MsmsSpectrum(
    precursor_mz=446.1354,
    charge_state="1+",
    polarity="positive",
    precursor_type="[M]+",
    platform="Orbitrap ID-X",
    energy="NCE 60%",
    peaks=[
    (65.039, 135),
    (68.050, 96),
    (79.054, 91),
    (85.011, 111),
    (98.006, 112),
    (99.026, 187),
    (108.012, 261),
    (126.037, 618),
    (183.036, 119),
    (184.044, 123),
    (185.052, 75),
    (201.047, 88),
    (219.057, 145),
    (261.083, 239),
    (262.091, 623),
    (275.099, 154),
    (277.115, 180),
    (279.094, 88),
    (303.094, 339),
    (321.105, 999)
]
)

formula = C26H25NO2PS+
smiles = Cc1ncsc1CCOC(=O)C[P+](c1ccccc1)(c1ccccc1)c1ccccc1
